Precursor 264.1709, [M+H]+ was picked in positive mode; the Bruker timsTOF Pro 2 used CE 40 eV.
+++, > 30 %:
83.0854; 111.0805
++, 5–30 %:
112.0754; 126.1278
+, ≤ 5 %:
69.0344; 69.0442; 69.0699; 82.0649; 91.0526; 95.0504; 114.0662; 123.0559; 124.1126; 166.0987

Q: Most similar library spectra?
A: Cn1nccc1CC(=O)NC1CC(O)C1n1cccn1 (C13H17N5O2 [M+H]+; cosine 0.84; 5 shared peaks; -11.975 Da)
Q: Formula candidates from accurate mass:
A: C14H21N3O2 (+0.9 ppm), C7H21N9S (-1.7 ppm), C9H22ClN7 (+4.2 ppm), C13H26ClNO2 (-6.0 ppm); 7 CHNOPSFCl formulas within 10 ppm
Q: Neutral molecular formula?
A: C14H21N3O2
Q: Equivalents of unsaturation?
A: 6
Q: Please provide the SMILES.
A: CCCC1(C(=O)N(C)Cc2noc(C3CC3)n2)CC1
